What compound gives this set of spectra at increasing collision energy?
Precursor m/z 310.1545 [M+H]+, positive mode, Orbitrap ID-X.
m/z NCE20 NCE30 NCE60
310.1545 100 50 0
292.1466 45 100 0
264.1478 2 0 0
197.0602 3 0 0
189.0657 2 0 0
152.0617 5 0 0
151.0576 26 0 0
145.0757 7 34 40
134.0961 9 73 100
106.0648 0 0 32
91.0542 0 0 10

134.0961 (C9H12N+) becomes the base peak at high energy, while 310.1545 (C18H20N3O2+) holds that role at low energy.
FORMULA: C18H19N3O2
SMILES: CCN(C(=O)Cn1c(CO)nc2ccccc21)c1ccccc1
